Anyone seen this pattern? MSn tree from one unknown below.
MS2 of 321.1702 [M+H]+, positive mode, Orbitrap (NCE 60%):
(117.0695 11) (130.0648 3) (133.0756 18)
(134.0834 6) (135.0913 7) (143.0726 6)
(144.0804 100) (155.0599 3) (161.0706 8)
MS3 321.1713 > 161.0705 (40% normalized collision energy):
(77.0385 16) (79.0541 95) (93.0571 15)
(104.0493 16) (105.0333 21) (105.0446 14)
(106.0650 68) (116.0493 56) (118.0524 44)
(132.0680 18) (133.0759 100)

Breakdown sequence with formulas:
C19H21N4O+ -(C10H12N2)-> C9H9N2O+
So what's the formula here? C19H20N4O. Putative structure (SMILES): O=C(NCCc1c[nH]c2ccccc12)c1ncnc2c1CCCC2. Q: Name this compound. N-[2-(1H-Indol-3-yl)ethyl]-5,6,7,8-tetrahydroquinazoline-4-carboxamide.
